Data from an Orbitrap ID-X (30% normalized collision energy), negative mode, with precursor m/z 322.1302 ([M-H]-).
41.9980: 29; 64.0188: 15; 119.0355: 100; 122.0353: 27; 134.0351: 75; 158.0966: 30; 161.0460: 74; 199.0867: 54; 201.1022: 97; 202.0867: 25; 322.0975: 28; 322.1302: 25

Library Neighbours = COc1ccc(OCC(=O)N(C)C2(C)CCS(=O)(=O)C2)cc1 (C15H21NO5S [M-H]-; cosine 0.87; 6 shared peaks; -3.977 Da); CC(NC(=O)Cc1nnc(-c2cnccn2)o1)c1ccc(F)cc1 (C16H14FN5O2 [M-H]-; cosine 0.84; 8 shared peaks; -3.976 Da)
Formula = C17H17N5O2
Diagnostic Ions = 41.9980 = cyanate
Smiles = Cc1ccc(CNC(=O)Cc2nnc(-c3cnccn3)o2)cc1C
Name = N-[(3,4-DIMETHYLPHENYL)METHYL]-2-[5-(PYRAZIN-2-YL)-1,3,4-OXADIAZOL-2-YL]ACETAMIDE
